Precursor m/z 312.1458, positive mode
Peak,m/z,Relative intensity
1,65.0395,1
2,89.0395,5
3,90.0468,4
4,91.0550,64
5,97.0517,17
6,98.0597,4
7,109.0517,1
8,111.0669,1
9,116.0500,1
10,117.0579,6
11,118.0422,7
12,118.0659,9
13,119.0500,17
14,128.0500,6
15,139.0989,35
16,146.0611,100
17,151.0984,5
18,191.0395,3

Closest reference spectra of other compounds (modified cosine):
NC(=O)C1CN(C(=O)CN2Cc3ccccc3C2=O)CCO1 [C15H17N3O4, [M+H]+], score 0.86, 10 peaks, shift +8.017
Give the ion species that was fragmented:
[M+H]+
Neutral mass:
311.1382
Candidate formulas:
C16H17N5O2 (+1.0 ppm), C13H26FNO2S2 (-1.2 ppm), C12H22FNO7 (+1.6 ppm), C12H25NO6S (-5.6 ppm); 27 CHNOPSFCl formulas within 10 ppm
Formula:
C16H17N5O2
Main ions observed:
146.0611 C9H8NO+; 139.0989 C6H11N4+; 119.0500 C8H7O+; 97.0517 C3H5N4+; 91.0550 C7H7+
Any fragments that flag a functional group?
91.0550 = benzyl/tropylium
Any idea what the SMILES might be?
O=C(CN1Cc2ccccc2C1=O)Nc1nnc2n1CCCC2
Instrument:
Bruker timsTOF Pro 2
Which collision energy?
60 eV
Collision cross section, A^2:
172.3
